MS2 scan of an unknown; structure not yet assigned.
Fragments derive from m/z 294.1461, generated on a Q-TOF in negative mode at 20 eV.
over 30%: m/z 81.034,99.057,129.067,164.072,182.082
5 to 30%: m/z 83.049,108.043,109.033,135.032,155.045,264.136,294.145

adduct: [M-H]-
formula: C14H21N3O4
smiles: NC(=O)C1COCCN1C(=O)Cc1c(CC)noc1CC
